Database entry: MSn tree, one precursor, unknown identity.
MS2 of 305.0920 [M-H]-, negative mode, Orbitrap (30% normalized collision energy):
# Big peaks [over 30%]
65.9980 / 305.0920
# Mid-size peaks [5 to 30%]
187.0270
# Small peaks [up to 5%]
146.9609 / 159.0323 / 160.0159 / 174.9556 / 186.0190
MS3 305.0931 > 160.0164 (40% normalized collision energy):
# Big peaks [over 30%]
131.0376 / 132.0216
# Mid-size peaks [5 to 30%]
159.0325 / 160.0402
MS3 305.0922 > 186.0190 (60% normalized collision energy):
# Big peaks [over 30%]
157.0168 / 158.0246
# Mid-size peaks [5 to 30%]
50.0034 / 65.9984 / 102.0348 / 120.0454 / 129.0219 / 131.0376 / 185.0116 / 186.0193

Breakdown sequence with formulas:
C18H13N2O3- -(C9H9N2)-> C9H4O3-
C18H13N2O3- -(C8H9N)-> C10H4NO3-
Deduce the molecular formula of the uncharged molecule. C18H14N2O3
SMILES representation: N#CC(=Cc1ccc(O)c(O)c1)C(=O)N1CCc2ccccc21
Exam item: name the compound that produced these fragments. Tyrphostin AG 528
